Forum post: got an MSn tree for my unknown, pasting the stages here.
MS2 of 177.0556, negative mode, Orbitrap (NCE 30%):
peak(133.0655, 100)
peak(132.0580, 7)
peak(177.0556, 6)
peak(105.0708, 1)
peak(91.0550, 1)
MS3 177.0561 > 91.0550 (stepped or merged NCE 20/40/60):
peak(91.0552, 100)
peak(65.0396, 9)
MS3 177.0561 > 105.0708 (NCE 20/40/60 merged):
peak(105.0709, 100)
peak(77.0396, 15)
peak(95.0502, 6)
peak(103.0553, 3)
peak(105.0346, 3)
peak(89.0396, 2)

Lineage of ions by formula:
C10H9O3- -(C3H2O3)-> C7H7-
C10H9O3- -(C2O3)-> C8H9-
Adduct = [M-H]-
Formula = C10H10O3
Smiles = c1cc2c(cc1O)C(=O)OC2CC
Name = 3-ethyl-6-hydroxyphthalide
Reported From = Curvularia lunata
